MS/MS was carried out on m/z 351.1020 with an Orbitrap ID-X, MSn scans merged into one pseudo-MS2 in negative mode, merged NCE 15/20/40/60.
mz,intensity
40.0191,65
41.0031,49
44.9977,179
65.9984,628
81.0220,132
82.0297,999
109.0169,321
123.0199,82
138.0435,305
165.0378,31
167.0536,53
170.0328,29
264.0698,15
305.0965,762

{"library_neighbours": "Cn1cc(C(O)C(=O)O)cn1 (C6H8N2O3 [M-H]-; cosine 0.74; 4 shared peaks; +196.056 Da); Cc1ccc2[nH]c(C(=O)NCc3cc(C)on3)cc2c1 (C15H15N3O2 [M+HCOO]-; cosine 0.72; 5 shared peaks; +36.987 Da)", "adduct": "[M+HCOO]-", "candidate_formulas": "C15H18N2O3S (-0.1 ppm), C10H21F2O6P (-1.9 ppm), C23H14O (-2.2 ppm), C15H16ClFN4 (-3.1 ppm); 28 CHNOPSFCl formulas within 5 ppm", "formula": "C15H18N2O3S", "neutral_losses": "CH2O2 (formic acid from the adduct) to 305.0965", "smiles": "c1noc(C)c1C(=O)NCC1(c2cccs2)CCOCC1"}
